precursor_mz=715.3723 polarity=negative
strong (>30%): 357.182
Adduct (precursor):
[2M-H]-
Give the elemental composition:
C20H26N2O4
Precursor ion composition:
C40H51N4O8-
Main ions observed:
357.182 C20H25N2O4-
Instrument:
Bruker timsTOF Pro 2
Collision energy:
40 eV
Collision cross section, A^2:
263.9
